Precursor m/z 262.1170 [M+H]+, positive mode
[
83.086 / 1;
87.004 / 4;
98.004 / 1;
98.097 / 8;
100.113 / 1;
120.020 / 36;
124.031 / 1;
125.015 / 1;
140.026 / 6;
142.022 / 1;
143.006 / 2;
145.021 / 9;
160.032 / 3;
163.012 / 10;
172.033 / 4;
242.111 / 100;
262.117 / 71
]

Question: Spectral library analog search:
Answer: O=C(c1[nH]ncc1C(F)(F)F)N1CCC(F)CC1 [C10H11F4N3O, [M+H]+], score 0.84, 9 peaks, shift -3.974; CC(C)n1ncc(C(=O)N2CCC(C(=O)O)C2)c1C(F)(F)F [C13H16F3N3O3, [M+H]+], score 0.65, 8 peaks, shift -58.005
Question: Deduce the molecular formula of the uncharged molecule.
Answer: C11H14F3N3O
Question: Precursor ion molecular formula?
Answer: C11H15F3N3O+
Question: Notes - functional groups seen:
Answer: amide; pyrazole; trifluoromethyl
Question: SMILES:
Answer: c1(C(F)(F)F)[nH]ncc1C(=O)N1CCCCCC1
Question: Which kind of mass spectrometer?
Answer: Bruker timsTOF Pro 2
Question: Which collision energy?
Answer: 20/40/60 eV combined
Question: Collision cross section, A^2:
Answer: 150.1
